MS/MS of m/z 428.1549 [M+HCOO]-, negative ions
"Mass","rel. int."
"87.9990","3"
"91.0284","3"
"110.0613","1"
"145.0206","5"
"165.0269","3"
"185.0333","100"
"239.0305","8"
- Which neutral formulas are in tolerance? C17H20F3N5O2 (-0.6 ppm), C22H23ClFN3 (+0.6 ppm), C14H24ClF6N3 (+1.1 ppm), C12H26FN7O2S2 (-1.7 ppm); 86 CHNOPSFCl formulas within 10 ppm
- Elemental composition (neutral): C17H20F3N5O2
- Top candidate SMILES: NCCNC(=O)C1CCCN(C(=O)c2c(C(F)(F)F)nc3ccccn23)C1
- MS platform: Bruker timsTOF Pro 2
- CE: 60 eV
- CCS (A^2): 190.7
